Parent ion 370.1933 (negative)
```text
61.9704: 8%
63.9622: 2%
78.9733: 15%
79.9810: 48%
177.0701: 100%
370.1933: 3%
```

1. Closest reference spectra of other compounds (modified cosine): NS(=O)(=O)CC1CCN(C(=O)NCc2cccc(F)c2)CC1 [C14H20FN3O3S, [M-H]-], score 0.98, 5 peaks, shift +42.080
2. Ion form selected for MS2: [M-H]-
3. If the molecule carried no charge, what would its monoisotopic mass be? 371.1991
4. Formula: C16H29N5O3S
5. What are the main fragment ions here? 177.0701 C6H13N2O2S-; 79.9810 H2NO2S-; 78.9733 HNO2S-
6. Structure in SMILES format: CCc1nn(C)c(CC)c1CNC(=O)N1CCC(CS(N)(=O)=O)CC1
7. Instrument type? Orbitrap ID-X
8. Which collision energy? merged NCE 20/30/60
